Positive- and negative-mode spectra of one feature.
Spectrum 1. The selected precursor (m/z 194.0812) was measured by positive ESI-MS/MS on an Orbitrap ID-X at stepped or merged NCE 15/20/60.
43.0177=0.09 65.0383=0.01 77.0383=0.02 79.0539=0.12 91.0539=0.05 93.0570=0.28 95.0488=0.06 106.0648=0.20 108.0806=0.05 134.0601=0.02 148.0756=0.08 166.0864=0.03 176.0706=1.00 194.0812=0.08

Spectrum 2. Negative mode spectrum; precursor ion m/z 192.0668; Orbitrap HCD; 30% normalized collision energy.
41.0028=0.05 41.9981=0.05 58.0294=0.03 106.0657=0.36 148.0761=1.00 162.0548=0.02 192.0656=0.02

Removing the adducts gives 193.0739 from 194.0812 as [M+H]+, 193.0741 from 192.0668 as [M-H]-.
FORMULA	C10H11NO3
FRAGMENTS	from the [M+H]+ precursor, 176.0706 C10H10NO2+; 106.0648 C7H8N+; 93.0570 C6H7N+; 79.0539 C6H7+; 43.0177 C2H3O+
NAME	5-acetamido-2-methylbenzoic acid
SMILES	CC(=O)Nc1ccc(C)c(C(=O)O)c1
